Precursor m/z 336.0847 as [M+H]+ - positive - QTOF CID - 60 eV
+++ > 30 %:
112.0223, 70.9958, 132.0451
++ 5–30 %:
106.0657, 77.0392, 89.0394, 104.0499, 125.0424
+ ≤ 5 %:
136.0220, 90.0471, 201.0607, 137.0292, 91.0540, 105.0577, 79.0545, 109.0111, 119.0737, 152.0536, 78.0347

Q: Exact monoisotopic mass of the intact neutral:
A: 335.0762
Q: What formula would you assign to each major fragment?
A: 132.0451 C8H6NO+, 112.0223 C5H6NS+, 106.0657 C7H8N+
Q: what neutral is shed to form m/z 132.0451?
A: C7H12N2OS2
Q: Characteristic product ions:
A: 77.0392 = phenyl
Q: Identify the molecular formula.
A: C15H17N3O2S2
Q: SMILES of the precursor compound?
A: CSCc1ccc(NC(=O)C(=O)NCc2csc(C)n2)cc1
